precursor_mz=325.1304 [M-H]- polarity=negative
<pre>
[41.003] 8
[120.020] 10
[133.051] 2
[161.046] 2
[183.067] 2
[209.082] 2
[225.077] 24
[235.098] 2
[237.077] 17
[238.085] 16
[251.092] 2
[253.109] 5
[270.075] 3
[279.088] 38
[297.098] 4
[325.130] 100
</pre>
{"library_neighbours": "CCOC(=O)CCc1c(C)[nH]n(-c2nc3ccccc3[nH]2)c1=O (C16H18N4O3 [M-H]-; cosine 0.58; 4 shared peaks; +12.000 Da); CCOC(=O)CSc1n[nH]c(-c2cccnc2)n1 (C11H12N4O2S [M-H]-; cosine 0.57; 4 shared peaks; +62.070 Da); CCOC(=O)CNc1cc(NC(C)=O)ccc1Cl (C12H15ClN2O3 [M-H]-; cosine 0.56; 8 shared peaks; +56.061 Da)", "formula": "C17H18N4O3", "precursor_ion": "C17H17N4O3-", "fragments": "279.088 C15H11N4O2-, 237.077 C13H9N4O-, 225.077 C12H9N4O-", "smiles": "CCOC(=O)CCc1c(C)nc2nc(-c3ccccc3)[nH]n2c1=O", "instrument": "Orbitrap ID-X", "collision_energy": "NCE 20/45/60 merged"}
